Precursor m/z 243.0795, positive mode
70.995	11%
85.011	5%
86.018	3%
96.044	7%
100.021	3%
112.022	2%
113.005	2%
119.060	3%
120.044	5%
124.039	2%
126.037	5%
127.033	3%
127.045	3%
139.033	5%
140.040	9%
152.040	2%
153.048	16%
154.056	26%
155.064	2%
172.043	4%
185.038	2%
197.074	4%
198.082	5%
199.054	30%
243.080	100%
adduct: [M+H]+
neutral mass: 242.0725
candidate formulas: C8H16F2N2S2 (-0.3 ppm), C10H14N2O3S (-1.2 ppm), C11H7FN6 (+2.5 ppm), C10H11F5O (-3.2 ppm); 11 CHNOPSFCl formulas within 5 ppm
formula: C10H14N2O3S
smiles: Cc1nc(N2CCOCC2)sc1CC(=O)O
instrument: Orbitrap ID-X
collision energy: NCE 20/45/60 merged
